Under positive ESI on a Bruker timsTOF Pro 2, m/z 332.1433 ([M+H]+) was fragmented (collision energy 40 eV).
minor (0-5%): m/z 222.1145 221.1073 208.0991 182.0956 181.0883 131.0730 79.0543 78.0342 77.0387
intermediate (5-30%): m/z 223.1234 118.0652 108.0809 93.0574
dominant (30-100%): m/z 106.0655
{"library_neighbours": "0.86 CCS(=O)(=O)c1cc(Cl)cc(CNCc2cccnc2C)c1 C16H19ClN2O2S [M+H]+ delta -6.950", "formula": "C17H21N3O2S", "fragments": "223.1234 C15H15N2+, 108.0809 C7H10N+, 106.0655 C7H8N+", "rdbe": "9", "smiles": "CCNS(=O)(=O)c1ccc2c(c1)N(Cc1cccnc1C)CC2"}
